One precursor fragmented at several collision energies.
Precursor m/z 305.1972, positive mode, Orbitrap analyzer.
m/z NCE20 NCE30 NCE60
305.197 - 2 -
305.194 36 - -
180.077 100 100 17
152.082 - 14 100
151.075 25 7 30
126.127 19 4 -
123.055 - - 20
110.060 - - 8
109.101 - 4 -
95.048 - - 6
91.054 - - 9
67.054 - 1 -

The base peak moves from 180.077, C8H10N3O2+, at the lowest energy to 152.082, C7H10N3O+, at the highest.
- What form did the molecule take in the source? [M+H]+
- Which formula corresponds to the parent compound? C16H24N4O2
- 2D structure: CCc1cc(=O)n(CC(=O)NCCC2=CCCCC2)c(N)n1
